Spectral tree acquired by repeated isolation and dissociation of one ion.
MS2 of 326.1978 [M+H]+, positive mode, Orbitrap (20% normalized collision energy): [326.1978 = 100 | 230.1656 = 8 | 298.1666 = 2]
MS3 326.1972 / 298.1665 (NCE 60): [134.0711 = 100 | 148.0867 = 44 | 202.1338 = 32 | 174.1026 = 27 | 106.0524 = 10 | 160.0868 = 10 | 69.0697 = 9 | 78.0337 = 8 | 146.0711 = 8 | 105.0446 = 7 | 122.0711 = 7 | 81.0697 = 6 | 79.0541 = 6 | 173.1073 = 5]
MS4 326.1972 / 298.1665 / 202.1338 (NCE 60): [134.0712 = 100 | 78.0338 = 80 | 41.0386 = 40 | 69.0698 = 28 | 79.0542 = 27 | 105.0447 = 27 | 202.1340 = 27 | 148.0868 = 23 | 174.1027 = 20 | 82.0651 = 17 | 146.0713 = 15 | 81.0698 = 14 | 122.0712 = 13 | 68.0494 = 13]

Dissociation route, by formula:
C18H24N5O+, minus C2H4 gives C16H20N5O+, minus C4H4N2O gives C12H16N3+
FORMULA	C18H23N5O
SMILES	C(Oc1cnccn1)C1CCN(c2cc(C3CCC3)ncn2)CC1
